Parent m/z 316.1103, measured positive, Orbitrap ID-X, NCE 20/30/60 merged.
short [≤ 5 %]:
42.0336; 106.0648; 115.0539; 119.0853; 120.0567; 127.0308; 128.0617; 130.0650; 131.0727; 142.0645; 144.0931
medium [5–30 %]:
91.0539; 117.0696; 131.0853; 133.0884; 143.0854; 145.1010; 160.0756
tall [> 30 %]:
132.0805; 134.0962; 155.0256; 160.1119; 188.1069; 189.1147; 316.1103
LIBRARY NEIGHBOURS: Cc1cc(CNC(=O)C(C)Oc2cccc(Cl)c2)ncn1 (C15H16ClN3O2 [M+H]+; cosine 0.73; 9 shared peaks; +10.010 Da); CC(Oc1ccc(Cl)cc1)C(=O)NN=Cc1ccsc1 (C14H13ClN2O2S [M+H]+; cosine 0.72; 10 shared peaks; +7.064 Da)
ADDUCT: [M+H]+
NEUTRAL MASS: 315.1026
CANDIDATE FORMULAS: C10H20Cl2FN5O (+0.4 ppm), C18H18ClNO2 (+1.3 ppm), C15H19ClFNO3 (-2.3 ppm), C14H11F2N7 (-4.4 ppm), C8H19ClFN7OS (-4.5 ppm); 23 CHNOPSFCl formulas within 5 ppm
FORMULA: C18H18ClNO2
SMILES: CC(Oc1ccccc1Cl)C(=O)Nc1ccc2c(c1)CCC2
